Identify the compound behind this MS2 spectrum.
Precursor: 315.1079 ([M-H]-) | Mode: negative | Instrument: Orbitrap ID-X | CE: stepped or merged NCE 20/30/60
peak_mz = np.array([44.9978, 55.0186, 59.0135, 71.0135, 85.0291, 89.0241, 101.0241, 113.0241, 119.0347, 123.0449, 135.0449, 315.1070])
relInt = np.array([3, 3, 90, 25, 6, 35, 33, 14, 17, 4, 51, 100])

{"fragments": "135.0449 C8H7O2-; 89.0241 C3H5O3-; 59.0135 C2H3O2-", "formula": "C14H20O8", "np_class": "Shikimates and Phenylpropanoids > Phenylethanoids (C6-C2) > Phenylethanoids", "name": "dopaol beta-D-glucoside", "smiles": "OCC1OC(OCCc2ccc(O)c(O)c2)C(O)C(O)C1O"}
